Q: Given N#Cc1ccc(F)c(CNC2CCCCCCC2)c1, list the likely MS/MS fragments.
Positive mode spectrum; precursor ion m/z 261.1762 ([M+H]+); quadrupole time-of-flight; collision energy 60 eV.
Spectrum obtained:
peak_mz,norm. int.,label
83.0297,3,
95.0295,13,C6H4F+
107.0296,82,C7H4F+
108.0245,9,
114.0347,4,C8H4N+
122.0406,25,C7H5FN+
134.0405,100,C8H5FN+
151.0670,3,C8H8FN2+
CCS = 168.2
